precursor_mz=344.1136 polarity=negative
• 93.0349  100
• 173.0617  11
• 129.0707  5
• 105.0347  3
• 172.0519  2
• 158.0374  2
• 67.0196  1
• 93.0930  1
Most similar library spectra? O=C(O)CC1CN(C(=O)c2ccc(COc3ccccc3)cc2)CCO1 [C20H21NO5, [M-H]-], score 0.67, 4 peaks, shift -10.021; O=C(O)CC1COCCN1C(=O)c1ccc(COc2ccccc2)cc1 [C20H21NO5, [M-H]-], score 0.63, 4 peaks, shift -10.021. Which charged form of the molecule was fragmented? [M-H]-. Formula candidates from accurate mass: C16H21F2NO3S (-0.4 ppm), C18H19NO6 (-1.0 ppm), C10H21ClFN5O5 (-1.9 ppm), C14H23N3O3S2 (+8.1 ppm); 67 CHNOPSFCl formulas within 10 ppm. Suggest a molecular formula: C18H19NO6. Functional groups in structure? carboxylic acid, amide, benzene ring, morpholine, furan. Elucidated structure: O=C(O)CC1CN(C(=O)c2occc2COc2ccccc2)CCO1. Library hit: 2-{4-[3-(phenoxymethyl)furan-2-carbonyl]morpholin-2-yl}acetic acid. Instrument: Bruker timsTOF Pro 2. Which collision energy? 40 eV. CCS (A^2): 182.6.
